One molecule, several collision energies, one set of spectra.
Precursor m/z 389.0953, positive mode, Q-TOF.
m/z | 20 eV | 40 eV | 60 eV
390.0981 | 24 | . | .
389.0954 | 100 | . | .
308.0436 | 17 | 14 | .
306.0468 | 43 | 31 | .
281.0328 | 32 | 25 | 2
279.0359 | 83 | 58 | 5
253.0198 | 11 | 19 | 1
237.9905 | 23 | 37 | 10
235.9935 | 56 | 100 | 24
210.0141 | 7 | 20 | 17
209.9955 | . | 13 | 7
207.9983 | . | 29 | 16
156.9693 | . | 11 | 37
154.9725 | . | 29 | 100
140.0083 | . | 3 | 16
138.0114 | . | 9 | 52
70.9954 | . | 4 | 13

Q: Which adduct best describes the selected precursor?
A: [M+H]+
Q: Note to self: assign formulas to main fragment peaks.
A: 279.0359 C13H12ClN2OS+, 253.0198 C11H10ClN2OS+, 235.9935 C11H7ClNOS+, 210.0141 C10H9ClNS+, 207.9983 C10H7ClNS+
Q: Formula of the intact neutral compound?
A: C17H17ClN6OS
Q: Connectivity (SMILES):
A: Cc1nc(-c2ccc(Cl)cc2)sc1C(=O)NC(C)c1nnnn1C1CC1
Q: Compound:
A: 2-(4-chlorophenyl)-N-[1-(1-cyclopropyl-1H-1,2,3,4-tetrazol-5-yl)ethyl]-4-methyl-1,3-thiazole-5-carboxamide
